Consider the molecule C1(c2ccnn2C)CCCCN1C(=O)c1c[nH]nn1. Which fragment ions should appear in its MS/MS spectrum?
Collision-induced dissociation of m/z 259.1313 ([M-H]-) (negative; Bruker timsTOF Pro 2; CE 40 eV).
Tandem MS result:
> 30 %: 122.036, 150.067
5–30 %: 81.046, 121.040, 201.077, 259.132
≤ 5 %: 65.999, 95.012, 177.076
CCS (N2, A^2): 160.3
